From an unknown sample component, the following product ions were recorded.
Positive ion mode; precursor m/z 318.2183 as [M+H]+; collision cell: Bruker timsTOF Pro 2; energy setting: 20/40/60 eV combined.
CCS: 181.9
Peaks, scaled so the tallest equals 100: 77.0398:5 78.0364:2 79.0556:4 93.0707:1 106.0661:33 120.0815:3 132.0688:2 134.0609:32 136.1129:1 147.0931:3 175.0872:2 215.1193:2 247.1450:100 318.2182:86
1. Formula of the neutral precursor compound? C18H27N3O2
2. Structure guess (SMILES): CCc1cncc(C(=O)N2CC(OC)CC2CN2CCCC2)c1
